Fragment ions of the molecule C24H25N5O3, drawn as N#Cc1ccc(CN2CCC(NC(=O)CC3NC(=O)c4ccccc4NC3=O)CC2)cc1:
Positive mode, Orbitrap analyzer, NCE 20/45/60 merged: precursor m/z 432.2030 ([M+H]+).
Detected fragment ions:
55.054  4 (C4H7+)
82.065  4 (C5H8N+)
92.049  3 (C6H6N+)
116.049  84 (C8H6N+)
120.044  27 (C7H6NO+)
145.076  4 (C9H9N2+)
146.060  4 (C9H8NO+)
147.055  14 (C8H7N2O+)
148.039  59 (C8H6NO2+)
172.039  4 (C10H6NO2+)
175.050  100 (C9H7N2O2+)
189.065  4 (C10H9N2O2+)
197.107  3 (C13H13N2+)
199.123  85 (C13H15N2+)
200.034  8 (C11H6NO3+)
216.077  5 (C11H10N3O2+)
216.149  6 (C13H18N3+)
217.061  32 (C11H9N2O3+)
242.128  4 (C14H16N3O+)
432.203  42 (C24H26N5O3+)
